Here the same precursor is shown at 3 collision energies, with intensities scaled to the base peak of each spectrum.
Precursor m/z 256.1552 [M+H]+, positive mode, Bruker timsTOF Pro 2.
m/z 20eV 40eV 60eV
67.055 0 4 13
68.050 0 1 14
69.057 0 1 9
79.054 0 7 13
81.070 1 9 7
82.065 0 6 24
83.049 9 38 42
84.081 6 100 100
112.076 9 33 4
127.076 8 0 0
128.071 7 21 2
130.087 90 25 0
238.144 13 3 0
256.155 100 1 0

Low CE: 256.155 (C13H22NO4+) most intense. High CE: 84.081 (C5H10N+) most intense.
Question: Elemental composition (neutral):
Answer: C13H21NO4
Question: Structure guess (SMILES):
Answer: CC1(C(=O)O)CCN(C(=O)CC2CCOCC2)C1
Question: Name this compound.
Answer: 3-methyl-1-[2-(oxan-4-yl)acetyl]pyrrolidine-3-carboxylic acid
